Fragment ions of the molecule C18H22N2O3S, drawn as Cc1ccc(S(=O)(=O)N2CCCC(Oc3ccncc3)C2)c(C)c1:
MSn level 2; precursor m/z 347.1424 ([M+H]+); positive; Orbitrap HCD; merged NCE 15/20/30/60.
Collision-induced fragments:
short (≤ 5 %): m/z 79.0538, 82.0647 [C5H8N+]
medium (5–30 %): m/z 123.0800, 133.0755 [C8H9N2+], 169.0315 [C8H9O2S+], 198.0582 [C9H12NO2S+], 347.1428 [C18H23N2O3S+]
tall (> 30 %): m/z 105.0694 [C8H9+], 252.1052 [C13H18NO2S+]
